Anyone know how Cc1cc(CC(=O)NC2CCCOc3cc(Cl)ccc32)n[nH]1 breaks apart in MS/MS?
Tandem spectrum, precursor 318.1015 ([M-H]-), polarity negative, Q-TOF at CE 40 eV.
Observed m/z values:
data = [(95.0618, 100, "C5H7N2-"), (119.0488, 2, "C8H7O-"), (121.0411, 8, "C6H5N2O-"), (126.9957, 32, "C6H4ClO-"), (138.0665, 3, "C6H8N3O-"), (154.0049, 6, "C7H5ClNO-"), (179.0257, 4)]
Ion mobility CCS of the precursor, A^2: 177.2
